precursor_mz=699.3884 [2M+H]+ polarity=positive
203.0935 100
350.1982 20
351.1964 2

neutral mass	349.1903
formula	C20H23N5O
fragments	350.1982 C20H24N5O+; 203.0935 C10H11N4O+
smiles	CC(C)c1nnc2ccc(NC(=O)N(C)C3CCc4ccccc43)cn12
instrument	Bruker timsTOF Pro 2
collision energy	60 eV
ccs	295.6
